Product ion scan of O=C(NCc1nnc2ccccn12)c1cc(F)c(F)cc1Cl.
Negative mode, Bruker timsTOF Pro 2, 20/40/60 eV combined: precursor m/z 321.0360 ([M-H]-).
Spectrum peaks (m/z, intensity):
big peaks [30-100%]: 118.0415 [C6H4N3-] 173.0470 [C8H5N4O-]
mid-size peaks [5-30%]: 145.0518 [C7H5N4-] 146.9822 [C6H2ClF2-] 321.0360 [C14H8ClF2N4O-]
small peaks [0-5%]: 91.0303
